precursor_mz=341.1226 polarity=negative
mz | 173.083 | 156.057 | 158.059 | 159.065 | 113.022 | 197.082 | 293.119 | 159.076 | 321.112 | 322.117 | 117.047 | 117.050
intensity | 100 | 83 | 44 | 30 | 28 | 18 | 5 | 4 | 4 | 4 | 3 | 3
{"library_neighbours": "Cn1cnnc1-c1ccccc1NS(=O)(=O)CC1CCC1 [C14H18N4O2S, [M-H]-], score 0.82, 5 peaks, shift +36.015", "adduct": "[M-H]-", "formula": "C18H16F2N4O", "fragments": "173.083 C9H9N4-, 156.057 C9H6N3-, 113.022 C6H3F2-", "rdbe": "12", "smiles": "Cn1cnnc1-c1ccccc1NC(=O)CCc1cc(F)ccc1F", "instrument": "Bruker timsTOF Pro 2", "collision_energy": "40 eV", "ccs": "178.6"}
